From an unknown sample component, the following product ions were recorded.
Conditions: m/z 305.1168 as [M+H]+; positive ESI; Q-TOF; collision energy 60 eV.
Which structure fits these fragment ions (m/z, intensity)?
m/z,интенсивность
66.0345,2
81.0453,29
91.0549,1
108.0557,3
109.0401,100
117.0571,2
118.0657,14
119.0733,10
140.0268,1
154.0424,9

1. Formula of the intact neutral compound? C15H17ClN4O
2. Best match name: 1-(4-chlorophenyl)-4-(2-methyl-1H-imidazole-4-carbonyl)piperazine
3. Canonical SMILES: Cc1nc(C(=O)N2CCN(c3ccc(Cl)cc3)CC2)c[nH]1
